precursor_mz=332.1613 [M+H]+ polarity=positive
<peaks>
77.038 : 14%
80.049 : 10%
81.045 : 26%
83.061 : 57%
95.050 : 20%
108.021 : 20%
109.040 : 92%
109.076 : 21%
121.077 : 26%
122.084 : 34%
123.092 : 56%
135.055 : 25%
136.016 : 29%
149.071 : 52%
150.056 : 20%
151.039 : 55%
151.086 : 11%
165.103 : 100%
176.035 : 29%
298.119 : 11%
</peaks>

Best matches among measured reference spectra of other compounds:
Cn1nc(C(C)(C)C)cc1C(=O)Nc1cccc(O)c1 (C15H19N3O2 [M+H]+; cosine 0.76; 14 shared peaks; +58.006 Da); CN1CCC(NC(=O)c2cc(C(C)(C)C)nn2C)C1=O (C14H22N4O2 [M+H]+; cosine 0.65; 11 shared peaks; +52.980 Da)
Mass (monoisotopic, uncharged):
331.1532
Candidate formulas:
C17H21N3O4 (+2.5 ppm), C16H26ClNO4 (-3.1 ppm), C9H25N5O6S (+4.4 ppm), C11H22N7O3P (+5.6 ppm); 44 CHNOPSFCl formulas within 10 ppm
Give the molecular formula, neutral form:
C17H21N3O4
Which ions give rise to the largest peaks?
165.103 C9H13N2O+; 151.039 C8H7O3+; 123.092 C7H11N2+; 109.040 C5H5N2O+; 83.061 C4H7N2+
Degrees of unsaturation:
9
Translate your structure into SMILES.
COc1cc(NC(=O)c2cc(C(C)(C)C)nn2C)ccc1C(=O)O
Which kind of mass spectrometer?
Bruker timsTOF Pro 2
CE:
60 eV
CCS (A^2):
191.1
